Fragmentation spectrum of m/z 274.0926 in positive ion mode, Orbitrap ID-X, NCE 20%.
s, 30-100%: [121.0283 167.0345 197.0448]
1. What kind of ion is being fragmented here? [M+H-2H2O]+
2. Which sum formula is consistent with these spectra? C11H19NO9
3. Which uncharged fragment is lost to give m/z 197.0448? C2H7NO2
4. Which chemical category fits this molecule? Carbohydrates and carbohydrate conjugates
5. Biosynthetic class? Carbohydrates > Aminosugars and aminoglycosides > Aminosugars
6. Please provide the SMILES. CC(=O)NC1C(O)CC(O)(C(=O)O)OC1C(O)C(O)CO
7. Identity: N-acetylneuraminic acid
8. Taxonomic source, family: Hominidae
